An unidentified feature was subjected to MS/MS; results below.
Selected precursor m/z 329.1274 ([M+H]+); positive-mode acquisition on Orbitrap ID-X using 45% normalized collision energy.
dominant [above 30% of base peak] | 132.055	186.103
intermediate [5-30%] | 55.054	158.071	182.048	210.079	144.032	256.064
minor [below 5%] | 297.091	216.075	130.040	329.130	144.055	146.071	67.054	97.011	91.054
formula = C16H17ClN6
smiles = CN(c1ncc(Cl)cn1)C1CCN(c2ccnc(C#N)c2)CC1
